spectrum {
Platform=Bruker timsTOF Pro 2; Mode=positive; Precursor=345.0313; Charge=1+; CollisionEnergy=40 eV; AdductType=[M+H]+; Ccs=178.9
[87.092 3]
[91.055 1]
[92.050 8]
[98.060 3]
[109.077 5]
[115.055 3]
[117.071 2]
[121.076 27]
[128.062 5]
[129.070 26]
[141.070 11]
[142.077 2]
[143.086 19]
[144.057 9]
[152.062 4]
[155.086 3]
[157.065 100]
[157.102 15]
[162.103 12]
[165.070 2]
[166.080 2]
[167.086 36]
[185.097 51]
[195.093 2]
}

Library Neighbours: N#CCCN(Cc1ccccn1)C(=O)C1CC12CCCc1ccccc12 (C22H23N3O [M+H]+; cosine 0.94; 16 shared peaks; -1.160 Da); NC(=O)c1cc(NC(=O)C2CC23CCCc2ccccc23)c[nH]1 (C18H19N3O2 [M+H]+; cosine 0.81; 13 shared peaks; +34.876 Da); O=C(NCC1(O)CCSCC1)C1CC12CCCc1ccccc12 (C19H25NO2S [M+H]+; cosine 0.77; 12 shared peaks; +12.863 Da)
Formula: C13H13ClN2O5S
Smiles: COC1(C(=O)O)CCN(S(=O)(=O)c2cc(Cl)ccc2C#N)C1
